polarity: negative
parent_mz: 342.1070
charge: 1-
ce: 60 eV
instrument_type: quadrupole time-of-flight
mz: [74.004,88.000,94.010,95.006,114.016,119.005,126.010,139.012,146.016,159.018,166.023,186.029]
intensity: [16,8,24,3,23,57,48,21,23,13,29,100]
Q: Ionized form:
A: [M-H]-
Q: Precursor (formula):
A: C15H15F3N3O3-
Q: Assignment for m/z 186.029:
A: C7H3F3N3-
Q: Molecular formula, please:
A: C15H16F3N3O3
Q: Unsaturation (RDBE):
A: 8
Q: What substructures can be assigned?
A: carboxylic acid; aniline nitrogen; nitrile; pyridine; trifluoromethyl
Q: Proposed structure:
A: N#Cc1nc(NCC(C(=O)O)C2CCOCC2)ccc1C(F)(F)F
